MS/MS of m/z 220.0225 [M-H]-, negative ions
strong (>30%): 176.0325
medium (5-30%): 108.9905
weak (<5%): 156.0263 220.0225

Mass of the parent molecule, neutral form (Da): 221.0300. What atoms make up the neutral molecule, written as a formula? C8H6F3NO3. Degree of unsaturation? 5. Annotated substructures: carboxylic acid, trifluoromethyl. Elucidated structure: O=C(O)c1oc(C2CC2)nc1C(F)(F)F. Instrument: Orbitrap ID-X. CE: NCE 15%.
